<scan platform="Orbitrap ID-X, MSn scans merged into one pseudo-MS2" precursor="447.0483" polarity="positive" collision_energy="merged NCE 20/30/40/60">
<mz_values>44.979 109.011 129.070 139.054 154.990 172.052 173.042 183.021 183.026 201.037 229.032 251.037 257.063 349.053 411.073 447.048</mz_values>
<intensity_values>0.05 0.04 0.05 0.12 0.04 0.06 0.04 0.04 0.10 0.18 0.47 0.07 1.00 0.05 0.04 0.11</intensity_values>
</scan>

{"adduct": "[M+H]+", "neutral_mass": "446.0413", "precursor_ion": "C22H20ClO4S2+", "neutral_losses": "ClH (hydrogen chloride) to 411.073", "formula": "C22H19ClO4S2", "class": "Benzene and substituted derivatives / Benzenesulfonyl compounds", "groups": "sulfone; ketone; thioether; benzene ring; aryl chloride", "smiles": "CS(=O)(=O)c1ccc(C(=O)C2=C(Sc3ccccc3)C3CCC(C3)C2=O)c(Cl)c1", "name": "Benzobicyclon"}
